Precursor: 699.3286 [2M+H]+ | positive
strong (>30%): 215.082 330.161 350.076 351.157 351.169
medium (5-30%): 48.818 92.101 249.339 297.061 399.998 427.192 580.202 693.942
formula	C18H21F2N3O2
fragments	330.161 C18H21FN3O2+; 215.082 C12H11N2O2+
smiles	COc1ccccc1-n1ncc(C(=O)NCC2CCCC2(F)F)c1C
instrument	Bruker timsTOF Pro 2
collision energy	60 eV
ccs	254.7
